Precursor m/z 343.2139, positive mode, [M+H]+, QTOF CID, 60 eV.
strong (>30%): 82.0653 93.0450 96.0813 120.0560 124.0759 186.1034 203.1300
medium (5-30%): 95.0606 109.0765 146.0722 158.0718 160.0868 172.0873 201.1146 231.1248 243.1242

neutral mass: 342.2056
precursor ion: C19H27N4O2+
fragments: 231.1248 C12H15N4O+, 203.1300 C11H15N4+, 186.1034 C11H12N3+, 158.0718 C9H8N3+, 124.0759 C7H10NO+, 120.0560 C6H6N3+, 96.0813 C6H10N+, 82.0653 C5H8N+
formula: C19H26N4O2
rdbe: 9
groups: amide, pyridine, piperidine
smiles: O=C(COC1CCCCC1)N1CCC(c2nnc3ccccn23)CC1
